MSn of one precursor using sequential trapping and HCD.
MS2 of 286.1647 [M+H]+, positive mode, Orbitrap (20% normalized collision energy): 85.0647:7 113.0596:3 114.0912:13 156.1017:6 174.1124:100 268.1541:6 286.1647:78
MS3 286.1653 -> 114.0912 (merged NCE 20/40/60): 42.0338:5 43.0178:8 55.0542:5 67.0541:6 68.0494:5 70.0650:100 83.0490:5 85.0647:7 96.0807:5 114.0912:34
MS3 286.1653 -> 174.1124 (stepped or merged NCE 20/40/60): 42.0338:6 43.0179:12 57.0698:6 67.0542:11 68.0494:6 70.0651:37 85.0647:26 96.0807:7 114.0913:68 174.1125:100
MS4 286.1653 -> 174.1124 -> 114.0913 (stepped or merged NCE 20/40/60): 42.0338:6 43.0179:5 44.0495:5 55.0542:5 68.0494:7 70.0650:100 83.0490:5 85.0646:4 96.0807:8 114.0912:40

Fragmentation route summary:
C14H24NO5+ -(C8H12O4)-> C6H12NO+
C14H24NO5+ -(C6H8O2)-> C8H16NO3+ -(C2H4O2)-> C6H12NO+
FORMULA	C14H23NO5
SMILES	O=C(O)CCN(CC1CCCO1)C(=O)C1CCCOC1
